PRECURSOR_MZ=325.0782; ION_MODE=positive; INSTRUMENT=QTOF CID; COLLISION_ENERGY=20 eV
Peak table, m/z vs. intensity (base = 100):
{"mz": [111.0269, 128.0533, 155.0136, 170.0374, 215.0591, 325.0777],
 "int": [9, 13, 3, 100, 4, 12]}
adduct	[M+H]+
formula	C15H17ClN2O2S
fragments	215.0591 C9H12ClN2O2+, 170.0374 C8H9ClNO+, 128.0533 C6H10NS+, 111.0269 C6H7S+
smiles	COc1ccc(Cl)cc1NCC(=O)NCCc1cccs1
